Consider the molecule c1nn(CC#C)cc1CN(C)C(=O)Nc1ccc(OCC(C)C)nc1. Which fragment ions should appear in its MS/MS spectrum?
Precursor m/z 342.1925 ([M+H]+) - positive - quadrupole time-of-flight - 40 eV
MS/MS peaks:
119.025 : 14 = C6H3N2O+
119.061 : 16 = C7H7N2+
137.035 : 100 = C6H5N2O2+
150.103 : 11 = C8H12N3+
Ion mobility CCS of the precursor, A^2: 190.7
